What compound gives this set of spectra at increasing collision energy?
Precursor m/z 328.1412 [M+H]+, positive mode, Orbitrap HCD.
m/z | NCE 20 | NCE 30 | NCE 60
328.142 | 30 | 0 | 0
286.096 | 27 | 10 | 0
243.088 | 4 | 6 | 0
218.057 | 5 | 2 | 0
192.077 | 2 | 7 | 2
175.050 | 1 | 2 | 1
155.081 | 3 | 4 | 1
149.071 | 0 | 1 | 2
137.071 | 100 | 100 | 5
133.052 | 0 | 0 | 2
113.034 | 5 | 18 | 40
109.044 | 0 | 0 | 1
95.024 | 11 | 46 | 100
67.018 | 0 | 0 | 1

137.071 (C7H9N2O+) dominates at low energy and 95.024 (C4H3N2O+) at high energy.
Question: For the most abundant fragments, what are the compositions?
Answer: 286.096 C13H12N5O3+, 137.071 C7H9N2O+, 95.024 C4H3N2O+
Question: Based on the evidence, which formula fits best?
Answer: C16H17N5O3
Question: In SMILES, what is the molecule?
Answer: COc1cccc(-c2nnc(NC(=O)c3ccnn3C(C)C)o2)c1
